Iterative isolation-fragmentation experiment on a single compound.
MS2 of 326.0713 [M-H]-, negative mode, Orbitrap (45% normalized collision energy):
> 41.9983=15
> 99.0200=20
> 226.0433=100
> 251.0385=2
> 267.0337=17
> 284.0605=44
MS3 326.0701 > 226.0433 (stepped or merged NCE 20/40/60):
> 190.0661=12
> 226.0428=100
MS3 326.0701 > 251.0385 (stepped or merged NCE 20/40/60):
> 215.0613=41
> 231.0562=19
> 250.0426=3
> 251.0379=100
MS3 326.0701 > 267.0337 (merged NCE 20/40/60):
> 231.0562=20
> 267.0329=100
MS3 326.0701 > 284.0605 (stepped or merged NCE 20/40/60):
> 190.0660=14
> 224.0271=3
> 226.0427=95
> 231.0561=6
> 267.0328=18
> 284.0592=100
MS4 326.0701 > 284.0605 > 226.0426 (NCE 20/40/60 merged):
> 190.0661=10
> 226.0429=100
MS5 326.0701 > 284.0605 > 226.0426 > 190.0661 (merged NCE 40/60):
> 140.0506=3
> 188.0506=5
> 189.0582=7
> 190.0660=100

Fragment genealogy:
C17H13ClN3O2- -(C3H4N2O2)-> C14H9ClN-
C17H13ClN3O2- -(C2H5NO2)-> C15H8ClN2-
C17H13ClN3O2- -(C2H5NO)-> C15H8ClN2O-
C17H13ClN3O2- -(C2H2O)-> C15H11ClN3O- -(CH2N2O)-> C14H9ClN- -(ClH)-> C14H8N-
formula: C17H14ClN3O2
smiles: CC(=O)NNC(=O)c1[nH]c2ccc(Cl)cc2c1-c1ccccc1
